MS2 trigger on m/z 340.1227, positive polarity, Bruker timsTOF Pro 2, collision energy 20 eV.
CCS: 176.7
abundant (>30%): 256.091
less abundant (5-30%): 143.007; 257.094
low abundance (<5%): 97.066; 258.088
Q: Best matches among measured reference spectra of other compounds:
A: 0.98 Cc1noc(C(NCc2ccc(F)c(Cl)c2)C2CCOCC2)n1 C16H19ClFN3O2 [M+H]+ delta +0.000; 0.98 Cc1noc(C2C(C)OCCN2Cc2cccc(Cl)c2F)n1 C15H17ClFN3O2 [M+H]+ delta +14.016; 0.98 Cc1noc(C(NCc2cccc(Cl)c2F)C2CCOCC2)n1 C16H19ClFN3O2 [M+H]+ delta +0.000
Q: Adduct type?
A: [M+H]+
Q: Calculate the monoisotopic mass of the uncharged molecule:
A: 339.1150
Q: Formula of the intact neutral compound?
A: C16H19ClFN3O2
Q: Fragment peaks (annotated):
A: 256.091 C13H16ClFNO+; 143.007 C7H5ClF+
Q: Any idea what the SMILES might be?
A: Cc1noc(C(NCc2ccc(Cl)c(F)c2)C2CCOCC2)n1
